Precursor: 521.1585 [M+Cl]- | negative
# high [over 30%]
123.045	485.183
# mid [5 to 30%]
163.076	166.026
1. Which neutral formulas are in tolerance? C26H30O9 (+0.2 ppm), C17H24F2N10O5 (-1.7 ppm), C22H32ClFN4O3S (+4.8 ppm), C20H23F5N8O (-4.9 ppm); 158 CHNOPSFCl formulas within 5 ppm
2. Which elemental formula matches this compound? C26H30O9
3. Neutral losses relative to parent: ClH (hydrogen chloride) to 485.183
4. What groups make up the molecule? lactone; ketone; alcohol; furan; epoxide
5. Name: Rutaevin
6. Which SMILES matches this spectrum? C12OC13C(C)(CCC1C45COC(=O)CC4OC(C)(C)C5C(=O)C(O)C13C)C(c1ccoc1)OC2=O
7. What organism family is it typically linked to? Rutaceae
8. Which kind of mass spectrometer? Orbitrap ID-X
9. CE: NCE 20/30/60 merged
